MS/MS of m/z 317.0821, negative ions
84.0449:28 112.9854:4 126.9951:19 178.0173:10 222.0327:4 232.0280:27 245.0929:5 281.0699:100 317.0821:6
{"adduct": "[M-H]-", "candidate_formulas": "C12H16ClFN4O3 (-0.4 ppm), C8H15ClN10S (+1.1 ppm), C13H20ClN2O3P (-2.0 ppm), C11H8F2N10 (-2.4 ppm), C15H15ClN4O2 (+3.2 ppm); 36 CHNOPSFCl formulas within 5 ppm", "formula": "C15H15ClN4O2", "precursor_ion": "C15H14ClN4O2-", "instrument": "Orbitrap ID-X", "collision_energy": "NCE 30"}
